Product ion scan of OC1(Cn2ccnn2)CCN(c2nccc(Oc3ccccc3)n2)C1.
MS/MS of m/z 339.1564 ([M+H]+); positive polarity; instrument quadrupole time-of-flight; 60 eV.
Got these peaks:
Big peaks [over 30%]: 77.0395,131.0609,171.0559
Mid-size peaks [5 to 30%]: 78.0345,95.0244,103.0419,104.0494,106.0405,116.0500,119.0607,124.0511,143.0609,144.0449,145.0396,200.0822,212.0823
